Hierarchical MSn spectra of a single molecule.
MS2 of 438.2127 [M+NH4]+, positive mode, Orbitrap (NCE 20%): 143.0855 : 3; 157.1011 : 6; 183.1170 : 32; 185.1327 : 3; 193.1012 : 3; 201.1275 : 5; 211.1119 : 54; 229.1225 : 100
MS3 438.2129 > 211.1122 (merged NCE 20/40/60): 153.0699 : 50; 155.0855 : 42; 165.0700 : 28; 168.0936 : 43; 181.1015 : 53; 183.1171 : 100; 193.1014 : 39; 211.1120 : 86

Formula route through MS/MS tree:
C22H32NO8+ -(C7H17NO7)-> C15H15O+
Formula	C22H28O8
Class	Lipids and lipid-like molecules > Prenol lipids
Smiles	C=C1C(=O)OC2C=C(C)C(OC(C)=O)CC=C(C)CC(OC(=O)C(=CCO)CO)C12
